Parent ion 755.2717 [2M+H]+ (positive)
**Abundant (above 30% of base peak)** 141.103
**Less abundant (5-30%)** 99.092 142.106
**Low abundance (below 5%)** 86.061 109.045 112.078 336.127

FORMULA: C17H20FN5O2S
DIAGNOSTIC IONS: 109.045 = fluorobenzyl
SMILES: CC(=O)N1CCN(Cc2nnc(C(=O)NCc3ccc(F)cc3)s2)CC1
NAME: 5-[(4-acetylpiperazin-1-yl)methyl]-N-[(4-fluorophenyl)methyl]-1,3,4-thiadiazole-2-carboxamide
INSTRUMENT: Bruker timsTOF Pro 2
COLLISION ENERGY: 60 eV
CCS: 254.0
